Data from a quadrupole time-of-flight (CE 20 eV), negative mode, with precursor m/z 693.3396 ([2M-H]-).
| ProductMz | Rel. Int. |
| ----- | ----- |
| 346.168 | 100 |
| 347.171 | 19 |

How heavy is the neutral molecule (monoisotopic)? 347.1733. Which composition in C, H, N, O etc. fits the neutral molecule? C19H25NO5.
